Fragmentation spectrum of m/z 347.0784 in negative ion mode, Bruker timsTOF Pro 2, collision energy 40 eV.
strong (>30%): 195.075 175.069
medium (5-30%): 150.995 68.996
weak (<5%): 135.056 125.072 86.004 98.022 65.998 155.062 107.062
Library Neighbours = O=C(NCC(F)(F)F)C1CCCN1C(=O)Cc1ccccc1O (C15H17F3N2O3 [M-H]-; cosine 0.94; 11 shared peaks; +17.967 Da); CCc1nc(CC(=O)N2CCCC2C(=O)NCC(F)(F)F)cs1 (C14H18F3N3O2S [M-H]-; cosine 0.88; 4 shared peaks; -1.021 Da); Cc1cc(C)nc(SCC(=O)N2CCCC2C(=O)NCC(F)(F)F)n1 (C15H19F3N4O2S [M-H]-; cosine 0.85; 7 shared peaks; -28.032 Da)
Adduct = [M-H]-
Neutral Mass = 348.0852
Candidate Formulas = C15H16ClF3N2O2 (+1.3 ppm), C18H18ClFN2S (-1.9 ppm), C13H15F3N4O2S (-3.2 ppm), C10H23Cl2N4O3P (-8.1 ppm); 107 CHNOPSFCl formulas within 10 ppm
Formula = C15H16ClF3N2O2
Rdbe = 7
Smiles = O=C(NCC(F)(F)F)C1CCCN1C(=O)Cc1cccc(Cl)c1
